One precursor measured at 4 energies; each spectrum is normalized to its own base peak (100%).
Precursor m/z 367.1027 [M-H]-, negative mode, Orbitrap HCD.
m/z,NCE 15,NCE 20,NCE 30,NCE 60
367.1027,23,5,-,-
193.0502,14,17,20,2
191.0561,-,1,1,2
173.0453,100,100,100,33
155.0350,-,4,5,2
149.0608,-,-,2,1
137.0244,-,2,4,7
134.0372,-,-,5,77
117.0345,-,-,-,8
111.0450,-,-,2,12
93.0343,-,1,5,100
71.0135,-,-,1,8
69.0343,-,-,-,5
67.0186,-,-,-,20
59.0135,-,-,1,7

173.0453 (C7H9O5-) rules the low-energy spectrum, and 93.0343 (C6H5O-) rules the high-energy one.
Question: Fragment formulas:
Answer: 193.0502 C10H9O4-; 173.0453 C7H9O5-; 134.0372 C8H6O2-; 111.0450 C6H7O2-; 93.0343 C6H5O-; 67.0186 C4H3O-
Question: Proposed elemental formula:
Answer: C17H20O9
Question: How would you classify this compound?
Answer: Organic oxygen compounds > Organooxygen compounds > Alcohols and polyols
Question: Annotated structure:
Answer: C(=O)(O)C1(O)CC(O)C(OC(=O)C=Cc2ccc(O)c(OC)c2)C(O)C1
Question: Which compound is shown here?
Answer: 4-Feruloylquinic acid
Question: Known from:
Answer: Coffea canephora, Coffea arabica
